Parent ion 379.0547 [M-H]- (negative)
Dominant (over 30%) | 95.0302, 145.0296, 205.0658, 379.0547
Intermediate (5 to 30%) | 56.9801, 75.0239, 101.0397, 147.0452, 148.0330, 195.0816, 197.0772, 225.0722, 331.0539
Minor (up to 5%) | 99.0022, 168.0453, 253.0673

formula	C20H13FN2O3S
fragments	205.0658 C15H9O-, 145.0296 C9H5O2-, 95.0302 C6H4F-
groups	lactam, ketone, benzene ring, thiazole, aryl fluoride
smiles	O=C1C(=O)N(c2nccs2)C(c2ccccc2F)C1=C(O)c1ccccc1
instrument	Orbitrap ID-X, MSn scans merged into one pseudo-MS2
collision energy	NCE 20/40/45/60 merged
